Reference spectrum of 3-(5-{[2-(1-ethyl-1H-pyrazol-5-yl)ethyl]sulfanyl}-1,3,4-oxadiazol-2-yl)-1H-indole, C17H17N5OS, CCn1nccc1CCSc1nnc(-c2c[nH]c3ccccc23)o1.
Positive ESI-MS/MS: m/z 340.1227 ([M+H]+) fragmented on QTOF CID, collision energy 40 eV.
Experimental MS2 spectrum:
95.061;49.7 <C5H7N2+>
100.022;2.8
109.076;17.7 <C6H9N2+>
123.092;100.0 <C7H11N2+>
127.033;5.3 <C5H7N2S+>
144.045;4.7
198.071;7.2
